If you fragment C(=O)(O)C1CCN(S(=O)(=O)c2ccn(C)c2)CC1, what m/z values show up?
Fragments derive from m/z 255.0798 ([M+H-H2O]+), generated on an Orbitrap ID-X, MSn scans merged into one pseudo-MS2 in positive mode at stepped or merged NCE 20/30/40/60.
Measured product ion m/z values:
42.034 14
53.039 6
61.010 4
63.997 14
71.049 3
79.021 79
80.049 27
82.065 5
86.003 6
96.044 100
129.102 3
144.011 68
152.989 2
173.038 9
177.024 4
227.084 8
255.079 5
